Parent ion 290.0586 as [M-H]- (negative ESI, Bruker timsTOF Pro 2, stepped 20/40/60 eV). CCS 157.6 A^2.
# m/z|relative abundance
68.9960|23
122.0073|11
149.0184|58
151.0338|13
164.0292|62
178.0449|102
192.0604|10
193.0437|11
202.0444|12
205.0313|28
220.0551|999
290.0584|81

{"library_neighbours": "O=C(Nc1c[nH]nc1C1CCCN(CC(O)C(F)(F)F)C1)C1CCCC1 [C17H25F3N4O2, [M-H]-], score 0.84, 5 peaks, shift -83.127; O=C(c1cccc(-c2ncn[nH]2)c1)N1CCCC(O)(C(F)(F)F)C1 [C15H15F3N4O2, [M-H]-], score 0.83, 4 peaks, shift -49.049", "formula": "C11H12F3N3OS", "smiles": "Cc1csc2ncnc(NCC(C)(O)C(F)(F)F)c12"}
